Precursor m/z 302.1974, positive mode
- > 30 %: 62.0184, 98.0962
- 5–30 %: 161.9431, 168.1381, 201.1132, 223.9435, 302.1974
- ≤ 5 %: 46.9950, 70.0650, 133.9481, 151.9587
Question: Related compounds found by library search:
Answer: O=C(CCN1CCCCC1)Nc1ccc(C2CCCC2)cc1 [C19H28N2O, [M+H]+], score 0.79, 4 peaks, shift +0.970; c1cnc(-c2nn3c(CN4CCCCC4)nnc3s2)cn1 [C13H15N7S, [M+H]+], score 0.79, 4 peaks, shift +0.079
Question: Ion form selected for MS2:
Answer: [M+H]+
Question: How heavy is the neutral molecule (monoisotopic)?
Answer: 301.1903
Question: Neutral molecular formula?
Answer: C16H23N5O
Question: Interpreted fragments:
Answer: 201.1132 C11H13N4+, 168.1381 C10H18NO+, 98.0962 C6H12N+
Question: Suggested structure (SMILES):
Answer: c1cc2c(NC3CCN(CC4CCOC4)CC3)ncnn2c1
Question: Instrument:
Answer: Orbitrap ID-X
Question: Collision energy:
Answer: 30% (normalized)
